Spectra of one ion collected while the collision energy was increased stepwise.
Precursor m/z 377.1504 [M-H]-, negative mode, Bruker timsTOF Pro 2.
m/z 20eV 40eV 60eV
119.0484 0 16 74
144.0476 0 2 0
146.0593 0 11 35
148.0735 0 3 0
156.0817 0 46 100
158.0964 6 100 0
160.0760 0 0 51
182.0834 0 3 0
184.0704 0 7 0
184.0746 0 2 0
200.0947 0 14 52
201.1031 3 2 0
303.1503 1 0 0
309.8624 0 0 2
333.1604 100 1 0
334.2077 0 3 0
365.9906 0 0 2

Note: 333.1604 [C21H21N2O2-] is the top peak at low CE, replaced by 156.0817 [C11H10N-] once the energy is high.
FRAGMENTS: 333.1604 C21H21N2O2-; 160.0760 C10H10NO-; 158.0964 C11H12N-; 156.0817 C11H10N-; 146.0593 C9H8NO-; 119.0484 C8H7O-
FORMULA: C22H22N2O4
SMILES: CCc1cccc2c(CC(=O)NC(C(=O)O)c3ccc4c(c3)CCO4)c[nH]c12
